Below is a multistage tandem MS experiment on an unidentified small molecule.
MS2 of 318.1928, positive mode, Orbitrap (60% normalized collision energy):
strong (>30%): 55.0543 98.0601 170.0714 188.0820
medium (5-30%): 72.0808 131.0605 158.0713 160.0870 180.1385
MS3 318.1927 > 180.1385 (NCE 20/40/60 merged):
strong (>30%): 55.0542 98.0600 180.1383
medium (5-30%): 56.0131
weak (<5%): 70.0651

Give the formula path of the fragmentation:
C16H24N5O2+ -(C5H6N4O)-> C11H18NO+
Q: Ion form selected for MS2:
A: [M+H]+
Q: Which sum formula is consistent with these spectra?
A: C16H23N5O2
Q: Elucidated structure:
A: C1CCCN1C(=O)CC1CCN(c2nccnc2C(N)=O)CC1
